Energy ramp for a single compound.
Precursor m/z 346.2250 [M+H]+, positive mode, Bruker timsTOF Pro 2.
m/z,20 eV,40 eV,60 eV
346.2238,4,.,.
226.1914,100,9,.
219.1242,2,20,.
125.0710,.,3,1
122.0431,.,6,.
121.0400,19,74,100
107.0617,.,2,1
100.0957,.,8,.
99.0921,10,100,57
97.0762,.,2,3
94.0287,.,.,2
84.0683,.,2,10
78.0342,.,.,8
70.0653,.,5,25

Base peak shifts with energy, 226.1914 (C12H24N3O+) first, then 121.0400 (C6H5N2O+) at the top of the ramp.
FORMULA	C18H27N5O2
SMILES	CC1CCCCN1C(=O)CN1CCN(C(=O)Nc2cccnc2)CC1
NAME	4-[2-(2-methylpiperidin-1-yl)-2-oxoethyl]-N-(pyridin-3-yl)piperazine-1-carboxamide
